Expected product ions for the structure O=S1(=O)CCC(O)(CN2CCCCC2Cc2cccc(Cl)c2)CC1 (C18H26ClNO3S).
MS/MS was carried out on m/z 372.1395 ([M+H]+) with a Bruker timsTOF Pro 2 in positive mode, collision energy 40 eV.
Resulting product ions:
strong (>30%): 125.016 147.048 151.031 176.074 354.130
medium (5-30%): 81.071 162.059 174.059
